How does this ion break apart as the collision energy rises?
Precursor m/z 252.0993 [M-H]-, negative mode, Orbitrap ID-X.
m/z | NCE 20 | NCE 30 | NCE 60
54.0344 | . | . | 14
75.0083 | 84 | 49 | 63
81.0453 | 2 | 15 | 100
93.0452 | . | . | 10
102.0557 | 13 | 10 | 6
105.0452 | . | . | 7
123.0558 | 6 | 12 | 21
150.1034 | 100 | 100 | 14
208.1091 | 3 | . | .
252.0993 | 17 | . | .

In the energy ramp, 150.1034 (C8H12N3-) starts as the base peak and 81.0453 (C4H5N2-) ends as it.
Question: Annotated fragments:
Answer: 150.1034 C8H12N3-, 123.0558 C6H7N2O-, 102.0557 C4H8NO2-, 81.0453 C4H5N2-, 75.0083 C2H3O3-, 54.0344 C3H4N-
Question: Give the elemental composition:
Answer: C11H15N3O4
Question: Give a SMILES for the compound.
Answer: CCN1C(=O)COC(C(=O)O)C1c1ccnn1C
